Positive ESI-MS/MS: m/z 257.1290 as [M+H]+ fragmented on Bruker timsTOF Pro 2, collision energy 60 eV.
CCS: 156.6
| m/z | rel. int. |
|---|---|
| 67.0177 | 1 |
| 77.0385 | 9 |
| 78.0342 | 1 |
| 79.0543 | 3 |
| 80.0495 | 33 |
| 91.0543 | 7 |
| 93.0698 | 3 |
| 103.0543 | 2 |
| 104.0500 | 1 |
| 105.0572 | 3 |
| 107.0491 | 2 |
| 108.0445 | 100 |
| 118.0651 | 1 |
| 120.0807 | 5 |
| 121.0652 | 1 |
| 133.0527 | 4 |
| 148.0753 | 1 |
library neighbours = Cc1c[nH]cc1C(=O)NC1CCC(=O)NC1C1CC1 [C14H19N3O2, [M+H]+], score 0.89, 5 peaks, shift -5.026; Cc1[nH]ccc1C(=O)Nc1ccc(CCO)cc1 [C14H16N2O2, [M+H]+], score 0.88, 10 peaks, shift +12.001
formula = C15H16N2O2
precursor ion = C15H17N2O2+
fragments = 108.0445 C6H6NO+; 80.0495 C5H6N+; 77.0385 C6H5+
smiles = c1c(C)ccc2c1OCCN2C(=O)c1ccn(C)c1
